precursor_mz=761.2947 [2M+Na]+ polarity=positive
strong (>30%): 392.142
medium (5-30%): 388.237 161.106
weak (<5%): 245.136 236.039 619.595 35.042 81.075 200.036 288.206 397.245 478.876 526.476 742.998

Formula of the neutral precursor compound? C17H24FN3O3S. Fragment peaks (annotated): 161.106 C8H14N2Na+. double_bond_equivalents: 7. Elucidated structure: CCCN(C(=O)c1ccc(F)c(S(=O)(=O)NC2CC2)c1)C1CCNC1. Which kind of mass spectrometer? Bruker timsTOF Pro 2. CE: 60 eV. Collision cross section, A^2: 255.7.
